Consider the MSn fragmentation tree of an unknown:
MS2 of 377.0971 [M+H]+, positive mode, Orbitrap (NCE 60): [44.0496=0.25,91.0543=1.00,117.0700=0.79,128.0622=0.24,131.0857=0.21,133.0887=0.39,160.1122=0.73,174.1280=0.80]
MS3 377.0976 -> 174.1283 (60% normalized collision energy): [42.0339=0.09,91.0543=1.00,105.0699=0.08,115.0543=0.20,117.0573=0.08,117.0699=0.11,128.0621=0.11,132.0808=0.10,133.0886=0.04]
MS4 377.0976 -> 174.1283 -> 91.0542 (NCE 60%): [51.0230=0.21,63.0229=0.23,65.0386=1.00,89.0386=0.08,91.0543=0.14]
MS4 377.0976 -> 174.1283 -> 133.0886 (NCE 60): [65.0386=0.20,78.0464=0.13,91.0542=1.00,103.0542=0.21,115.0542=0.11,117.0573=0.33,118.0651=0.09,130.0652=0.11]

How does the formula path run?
C17H22BrN4O+ -(C5H6BrN3O)-> C12H16N+ -(C5H9N)-> C7H7+
C17H22BrN4O+ -(C5H6BrN3O)-> C12H16N+ -(C3H5)-> C9H11N+
{"formula": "C17H21BrN4O", "smiles": "CN1CC(Nc2cnn(C)c(=O)c2Br)CC(c2ccccc2)C1"}
